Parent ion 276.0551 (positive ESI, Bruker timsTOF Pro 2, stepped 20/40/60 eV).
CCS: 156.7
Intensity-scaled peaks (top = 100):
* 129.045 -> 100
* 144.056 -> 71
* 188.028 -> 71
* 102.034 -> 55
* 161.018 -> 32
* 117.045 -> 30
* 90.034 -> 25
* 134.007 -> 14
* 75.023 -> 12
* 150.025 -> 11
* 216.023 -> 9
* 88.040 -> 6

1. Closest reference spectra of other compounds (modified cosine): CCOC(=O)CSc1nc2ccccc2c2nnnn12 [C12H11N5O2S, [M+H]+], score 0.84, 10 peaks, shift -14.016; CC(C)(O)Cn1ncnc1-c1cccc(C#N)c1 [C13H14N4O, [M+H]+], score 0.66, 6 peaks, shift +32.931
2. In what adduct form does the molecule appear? [M+H]+
3. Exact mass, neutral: 275.0477
4. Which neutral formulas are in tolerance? C11H9N5O2S (+0.5 ppm), C7H14FNO7S (+1.2 ppm), C5H12Cl2FN7O (+5.0 ppm), C9H14N3O3PS (-5.5 ppm); 36 CHNOPSFCl formulas within 10 ppm
5. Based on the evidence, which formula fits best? C11H9N5O2S
6. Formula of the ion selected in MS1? C11H10N5O2S+
7. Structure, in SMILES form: c1ccc2nc(SCC(=O)OC)n3nnnc3c2c1
8. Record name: methyl 2-{[1,2,3,4]tetrazolo[1,5-c]quinazolin-5-ylsulfanyl}acetate
